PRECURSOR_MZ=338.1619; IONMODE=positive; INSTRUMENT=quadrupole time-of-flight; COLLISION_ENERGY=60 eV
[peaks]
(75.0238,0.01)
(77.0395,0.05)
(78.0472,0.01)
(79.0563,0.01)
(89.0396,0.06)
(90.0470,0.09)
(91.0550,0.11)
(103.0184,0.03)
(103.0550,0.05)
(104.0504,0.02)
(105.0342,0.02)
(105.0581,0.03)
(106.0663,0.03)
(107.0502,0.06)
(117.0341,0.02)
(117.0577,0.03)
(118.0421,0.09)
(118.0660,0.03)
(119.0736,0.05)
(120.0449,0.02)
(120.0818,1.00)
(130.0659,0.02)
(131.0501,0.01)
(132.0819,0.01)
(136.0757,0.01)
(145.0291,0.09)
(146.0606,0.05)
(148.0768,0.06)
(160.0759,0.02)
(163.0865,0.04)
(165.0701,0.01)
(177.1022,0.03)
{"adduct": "[M+H]+", "formula": "C18H19N5O2", "groups": "amide; benzene ring", "smiles": "CNC(=O)c1ccc(CN(C)C(=O)Cn2nnc3ccccc32)cc1"}
